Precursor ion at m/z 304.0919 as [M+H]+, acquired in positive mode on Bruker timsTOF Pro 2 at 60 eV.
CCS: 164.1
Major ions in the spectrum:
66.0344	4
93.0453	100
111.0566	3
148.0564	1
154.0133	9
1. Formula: C15H14FN3OS
2. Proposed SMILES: Cc1cnc(C(=O)N2CCCSc3ccc(F)cc32)cn1
